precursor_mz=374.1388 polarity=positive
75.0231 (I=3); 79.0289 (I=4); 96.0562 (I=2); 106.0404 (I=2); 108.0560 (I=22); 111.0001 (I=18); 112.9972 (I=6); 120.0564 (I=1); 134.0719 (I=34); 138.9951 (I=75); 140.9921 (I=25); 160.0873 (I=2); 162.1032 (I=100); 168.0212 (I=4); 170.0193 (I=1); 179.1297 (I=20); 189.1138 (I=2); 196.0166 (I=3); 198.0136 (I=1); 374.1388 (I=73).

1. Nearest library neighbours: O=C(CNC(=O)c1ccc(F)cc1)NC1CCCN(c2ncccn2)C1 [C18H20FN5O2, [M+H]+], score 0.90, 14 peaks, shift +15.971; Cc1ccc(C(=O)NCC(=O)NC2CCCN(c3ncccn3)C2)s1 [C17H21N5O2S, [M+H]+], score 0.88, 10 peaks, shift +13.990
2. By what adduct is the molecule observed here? [M+H]+
3. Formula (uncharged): C18H20ClN5O2
4. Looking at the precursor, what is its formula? C18H21ClN5O2+
5. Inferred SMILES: O=C(CNC(=O)c1ccccc1Cl)NC1CCCN(c2ncccn2)C1
6. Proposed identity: 2-[(2-chlorophenyl)formamido]-N-[1-(pyrimidin-2-yl)piperidin-3-yl]acetamide
7. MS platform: Bruker timsTOF Pro 2
8. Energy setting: stepped 20/40/60 eV
9. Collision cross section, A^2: 178.3
